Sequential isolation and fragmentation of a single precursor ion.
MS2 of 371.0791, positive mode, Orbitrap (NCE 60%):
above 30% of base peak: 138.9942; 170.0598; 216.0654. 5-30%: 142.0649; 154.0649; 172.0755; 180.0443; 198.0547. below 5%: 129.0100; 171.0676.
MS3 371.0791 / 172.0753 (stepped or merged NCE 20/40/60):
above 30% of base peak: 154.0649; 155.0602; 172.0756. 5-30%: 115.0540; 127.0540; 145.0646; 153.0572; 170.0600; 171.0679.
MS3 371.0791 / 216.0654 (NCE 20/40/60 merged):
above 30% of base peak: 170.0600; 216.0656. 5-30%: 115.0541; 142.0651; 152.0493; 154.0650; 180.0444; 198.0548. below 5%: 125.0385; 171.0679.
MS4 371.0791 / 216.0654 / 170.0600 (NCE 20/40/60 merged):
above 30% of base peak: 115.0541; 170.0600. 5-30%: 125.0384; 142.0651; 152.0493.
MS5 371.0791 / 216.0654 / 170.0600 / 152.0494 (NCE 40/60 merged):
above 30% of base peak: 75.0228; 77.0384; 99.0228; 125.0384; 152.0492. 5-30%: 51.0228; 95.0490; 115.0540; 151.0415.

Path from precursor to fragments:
C19H16ClN2O4+, minus C8H6ClNO3 gives C11H10NO+
C19H16ClN2O4+, minus C7H6ClNO gives C12H10NO3+, minus CH2O2 gives C11H8NO+, minus H2O gives C11H6N+
Ion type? [M+H]+
Molecular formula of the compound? C19H15ClN2O4
Proposed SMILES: O=C(NC(Cc1cc(=O)[nH]c2ccccc12)C(=O)O)c1ccccc1Cl
